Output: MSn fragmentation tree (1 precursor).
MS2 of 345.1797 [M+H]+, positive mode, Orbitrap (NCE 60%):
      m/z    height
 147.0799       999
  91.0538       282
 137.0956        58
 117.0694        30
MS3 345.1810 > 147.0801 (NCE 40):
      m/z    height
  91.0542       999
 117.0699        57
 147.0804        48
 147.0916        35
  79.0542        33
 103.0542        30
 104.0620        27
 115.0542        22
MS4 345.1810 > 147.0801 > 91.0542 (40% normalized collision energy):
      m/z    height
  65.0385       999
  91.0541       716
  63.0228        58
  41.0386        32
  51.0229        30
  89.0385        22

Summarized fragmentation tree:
C19H25N2O4+ -(C9H14N2O3)-> C10H11O+ -(C3H4O)-> C7H7+
1. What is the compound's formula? C19H24N2O4
2. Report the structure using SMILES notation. CCCc1ccc(C(=O)N2CCC(N3C(=O)COCC3=O)CC2)cc1
3. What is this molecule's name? 4-[1-(4-propylbenzoyl)piperidin-4-yl]morpholine-3,5-dione
